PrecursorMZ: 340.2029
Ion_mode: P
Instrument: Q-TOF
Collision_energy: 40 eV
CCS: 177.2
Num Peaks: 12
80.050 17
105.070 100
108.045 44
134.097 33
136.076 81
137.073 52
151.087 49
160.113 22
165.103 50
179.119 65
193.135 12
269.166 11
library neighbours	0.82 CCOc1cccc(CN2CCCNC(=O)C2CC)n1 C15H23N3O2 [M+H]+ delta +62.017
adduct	[M+H]+
formula	C20H25N3O2
precursor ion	C20H26N3O2+
rdbe	10
smiles	n1c(CN2CCCNC(=O)C2Cc2ccccc2)cccc1OCC
